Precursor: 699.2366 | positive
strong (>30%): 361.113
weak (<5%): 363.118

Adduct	[2M+Na]+
Formula	C17H17F3N2O2
Instrument	Bruker timsTOF Pro 2
Collision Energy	20 eV
Ccs	262.6
